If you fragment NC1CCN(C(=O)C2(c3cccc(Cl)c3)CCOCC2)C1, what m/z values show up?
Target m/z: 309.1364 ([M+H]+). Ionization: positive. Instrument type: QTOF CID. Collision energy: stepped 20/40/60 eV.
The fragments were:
309.137	100	C16H22ClN2O2+
195.058	93	C11H12ClO+
165.047	35	C10H10Cl+
151.031	16	C9H8Cl+
139.031	16	C8H8Cl+
130.078	30	C10H10+
129.070	21	C10H9+
125.016	47	C7H6Cl+
Collision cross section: 165.5
